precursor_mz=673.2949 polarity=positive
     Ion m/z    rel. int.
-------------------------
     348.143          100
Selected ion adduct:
[2M+Na]+
Anyone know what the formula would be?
C16H23NO6
Proposed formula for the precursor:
C32H46N2NaO12+
What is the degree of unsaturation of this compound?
6
Instrument:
Bruker timsTOF Pro 2
Energy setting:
20/40/60 eV combined
Collision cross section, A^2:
245.8
